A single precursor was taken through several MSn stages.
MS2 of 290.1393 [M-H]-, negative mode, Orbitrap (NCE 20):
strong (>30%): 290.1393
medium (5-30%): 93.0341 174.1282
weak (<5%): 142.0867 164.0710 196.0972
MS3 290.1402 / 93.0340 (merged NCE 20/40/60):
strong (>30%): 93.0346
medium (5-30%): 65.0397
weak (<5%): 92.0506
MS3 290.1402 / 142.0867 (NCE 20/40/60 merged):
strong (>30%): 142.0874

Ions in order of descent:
C16H20NO4-, minus C10H15NO3 gives C6H5O-
C16H20NO4-, minus C9H8O2 gives C7H12NO2-
What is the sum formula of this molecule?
C16H21NO4
Compound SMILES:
CC(Oc1ccccc1)C(=O)N1CCC(CC(=O)O)CC1
